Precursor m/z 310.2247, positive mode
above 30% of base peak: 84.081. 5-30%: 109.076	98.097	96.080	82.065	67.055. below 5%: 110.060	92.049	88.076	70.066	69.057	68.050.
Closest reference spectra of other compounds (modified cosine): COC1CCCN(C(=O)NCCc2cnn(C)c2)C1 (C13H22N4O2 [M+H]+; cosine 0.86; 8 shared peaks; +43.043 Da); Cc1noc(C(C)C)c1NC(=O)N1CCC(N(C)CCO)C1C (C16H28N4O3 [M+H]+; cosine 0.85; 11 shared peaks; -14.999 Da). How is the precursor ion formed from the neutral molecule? [M+H]+. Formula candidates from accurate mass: C15H27N5O2 (+3.1 ppm), C14H31NO6 (+7.4 ppm), C12H31N5O2S (-7.8 ppm), C20H27N3 (-9.9 ppm); 9 CHNOPSFCl formulas within 10 ppm. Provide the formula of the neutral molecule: C15H27N5O2. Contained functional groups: alcohol; tertiary amine; urea; pyrrolidine; pyrazole. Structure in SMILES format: CC1C(N(C)CCO)CCN1C(=O)NCCc1cnn(C)c1. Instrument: Bruker timsTOF Pro 2. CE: 60 eV. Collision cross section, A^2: 167.3.
